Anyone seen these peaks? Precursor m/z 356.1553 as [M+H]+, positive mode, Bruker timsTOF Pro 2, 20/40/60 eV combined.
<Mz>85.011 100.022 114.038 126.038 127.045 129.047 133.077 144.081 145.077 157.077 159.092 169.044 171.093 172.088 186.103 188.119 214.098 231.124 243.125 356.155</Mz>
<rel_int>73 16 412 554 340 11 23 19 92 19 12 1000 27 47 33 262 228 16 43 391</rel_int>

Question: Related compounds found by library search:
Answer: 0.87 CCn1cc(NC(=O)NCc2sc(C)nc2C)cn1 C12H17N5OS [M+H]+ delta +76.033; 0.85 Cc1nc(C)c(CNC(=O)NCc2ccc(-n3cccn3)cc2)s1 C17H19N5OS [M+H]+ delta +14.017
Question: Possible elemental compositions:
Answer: C18H21N5OS (+3.8 ppm), C15H31ClNO2PS (-6.0 ppm), C8H22F4N7O2P (-8.0 ppm); 58 CHNOPSFCl formulas within 10 ppm
Question: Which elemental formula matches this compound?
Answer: C18H21N5OS
Question: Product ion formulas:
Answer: 188.119 C11H14N3+, 169.044 C7H9N2OS+, 127.045 C6H9NS+, 126.038 C6H8NS+, 114.038 C5H8NS+
Question: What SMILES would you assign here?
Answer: Cc1nc(C)c(CNC(=O)N2CCN(c3ccccc3C#N)CC2)s1
